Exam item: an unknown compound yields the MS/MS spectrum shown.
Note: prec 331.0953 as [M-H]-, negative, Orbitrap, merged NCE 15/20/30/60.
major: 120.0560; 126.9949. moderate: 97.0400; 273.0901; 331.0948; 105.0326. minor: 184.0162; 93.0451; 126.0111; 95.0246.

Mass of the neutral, [M-H]- basis: 331.0953 + 1.0073 = 332.1026 Da
Mass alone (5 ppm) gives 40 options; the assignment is C16H17ClN4O2, error -4.3 ppm, RDBE 10.
Consistent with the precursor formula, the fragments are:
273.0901 C14H14ClN4-, loss of C2H2O2
126.9949 C6H4ClO-, loss of C10H12N4O
120.0560 C6H6N3-, loss of C10H10ClNO2
105.0326 C5H3N3-, loss of C11H13ClNO2
Structural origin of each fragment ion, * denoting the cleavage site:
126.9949 *Oc1ccc(Cl)cc1
120.0560 *n1ccn2nc(C)cc12
105.0326 *c1cc2n(*)ccn2n1
Record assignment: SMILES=Cc1cc2n(CCNC(=O)COc3ccc(Cl)cc3)ccn2n1; formula=C16H17ClN4O2
